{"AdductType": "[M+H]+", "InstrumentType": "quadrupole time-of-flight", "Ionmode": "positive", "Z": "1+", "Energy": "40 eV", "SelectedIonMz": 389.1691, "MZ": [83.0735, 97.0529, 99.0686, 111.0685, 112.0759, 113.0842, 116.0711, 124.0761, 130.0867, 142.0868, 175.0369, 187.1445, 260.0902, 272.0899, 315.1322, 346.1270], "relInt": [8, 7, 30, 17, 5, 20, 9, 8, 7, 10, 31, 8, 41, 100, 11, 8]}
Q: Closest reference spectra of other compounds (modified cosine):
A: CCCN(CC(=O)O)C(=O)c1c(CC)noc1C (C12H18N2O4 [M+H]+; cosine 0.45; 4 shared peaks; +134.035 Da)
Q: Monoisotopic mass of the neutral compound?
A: 388.1610
Q: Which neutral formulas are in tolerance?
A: C21H25FN2O2S (-0.7 ppm), C18H29ClF4S (+0.9 ppm), C18H23F3N2O4 (+2.1 ppm); 108 CHNOPSFCl formulas within 10 ppm
Q: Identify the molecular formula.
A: C18H23F3N2O4
Q: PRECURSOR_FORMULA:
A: C18H24F3N2O4+
Q: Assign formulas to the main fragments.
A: 272.0899 C13H13F3NO2+; 260.0902 C12H13F3NO2+; 175.0369 C8H6F3O+
Q: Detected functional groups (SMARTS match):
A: ester; amide; tertiary amine; benzene ring; trifluoromethyl
Q: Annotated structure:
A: CCOC(=O)CN1CCCN(C(=O)COc2cccc(C(F)(F)F)c2)CC1
